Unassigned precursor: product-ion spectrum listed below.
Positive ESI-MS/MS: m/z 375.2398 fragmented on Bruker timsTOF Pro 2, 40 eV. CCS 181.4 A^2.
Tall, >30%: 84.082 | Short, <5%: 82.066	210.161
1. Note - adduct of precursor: [M+H]+
2. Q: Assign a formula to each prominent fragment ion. 84.082 C5H10N+, 82.066 C5H8N+
3. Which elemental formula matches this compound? C20H30N4O3
4. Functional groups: amide; methoxy; tertiary amine; benzene ring; piperazine; pyrrolidine
5. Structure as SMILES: COc1cccc(NC(=O)CCN2CCN(C(=O)C3CCCN3C)CC2)c1
6. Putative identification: N-(3-methoxyphenyl)-3-[4-(1-methylpyrrolidine-2-carbonyl)piperazin-1-yl]propanamide
